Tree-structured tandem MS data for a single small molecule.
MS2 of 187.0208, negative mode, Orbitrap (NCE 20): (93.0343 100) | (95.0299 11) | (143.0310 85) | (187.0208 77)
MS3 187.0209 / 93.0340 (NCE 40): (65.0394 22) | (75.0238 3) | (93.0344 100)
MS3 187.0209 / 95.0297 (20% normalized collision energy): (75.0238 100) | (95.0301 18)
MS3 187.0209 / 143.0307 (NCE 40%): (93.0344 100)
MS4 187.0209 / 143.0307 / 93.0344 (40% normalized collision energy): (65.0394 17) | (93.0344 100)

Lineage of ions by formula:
C8H5F2O3-, minus C2F2O2 gives C6H5O-
C8H5F2O3-, minus C2HFO3 gives C6H4F-
C8H5F2O3-, minus CO2 gives C7H5F2O-, minus CF2 gives C6H5O-
Q: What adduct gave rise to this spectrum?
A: [M-H]-
Q: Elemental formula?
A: C8H6F2O3
Q: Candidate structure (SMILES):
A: O=C(O)c1cccc(OC(F)F)c1
Q: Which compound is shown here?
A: 3-(Difluoromethoxy)benzoic acid
